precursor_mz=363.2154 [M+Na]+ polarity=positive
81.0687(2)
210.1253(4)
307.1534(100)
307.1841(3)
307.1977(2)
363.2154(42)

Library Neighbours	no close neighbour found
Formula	C20H28N4O
Precursor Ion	C20H28N4NaO+
Fragments	307.1534 C16H20N4NaO+, 210.1253 C13H17NNa+
Smiles	CC(C)(C)n1cc(C(=O)N2CCCCC2CCc2ccccc2)nn1
Instrument	Bruker timsTOF Pro 2
Collision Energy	40 eV
Ccs	188.3
